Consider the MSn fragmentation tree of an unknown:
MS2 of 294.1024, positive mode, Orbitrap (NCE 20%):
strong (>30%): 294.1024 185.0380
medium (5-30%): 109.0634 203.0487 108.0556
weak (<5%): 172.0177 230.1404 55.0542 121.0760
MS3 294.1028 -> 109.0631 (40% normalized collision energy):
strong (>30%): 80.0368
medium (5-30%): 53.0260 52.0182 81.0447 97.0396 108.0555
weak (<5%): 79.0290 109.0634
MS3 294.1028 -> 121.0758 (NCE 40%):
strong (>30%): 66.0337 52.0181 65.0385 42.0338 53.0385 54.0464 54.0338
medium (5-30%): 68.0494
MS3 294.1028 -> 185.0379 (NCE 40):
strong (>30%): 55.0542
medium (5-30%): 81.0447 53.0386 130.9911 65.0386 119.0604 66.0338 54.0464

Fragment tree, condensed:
C12H16N5O2S+ -(C7H9N2O2S)-> C5H7N3+
C12H16N5O2S+ -(C5H7N3O2S)-> C7H9N2+
C12H16N5O2S+ -(C5H7N3)-> C7H9N2O2S+
ADDUCT	[M+H]+
FORMULA	C12H15N5O2S
SMILES	CN(c1cnccn1)S(=O)(=O)c1cnn(C2CCC2)c1
